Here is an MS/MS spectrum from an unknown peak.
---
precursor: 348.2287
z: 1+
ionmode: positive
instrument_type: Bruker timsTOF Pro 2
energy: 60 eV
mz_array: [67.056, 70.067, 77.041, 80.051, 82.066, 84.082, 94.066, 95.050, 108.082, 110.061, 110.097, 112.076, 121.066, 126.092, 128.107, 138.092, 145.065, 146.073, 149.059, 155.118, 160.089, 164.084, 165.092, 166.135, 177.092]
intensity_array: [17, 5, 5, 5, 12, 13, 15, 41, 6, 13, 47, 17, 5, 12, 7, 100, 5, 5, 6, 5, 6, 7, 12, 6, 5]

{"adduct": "[M+H]+", "formula": "C19H29N3O3", "smiles": "COc1cc2c(cc1OC)CN(CCNC(=O)C1CCCC1N)CC2"}
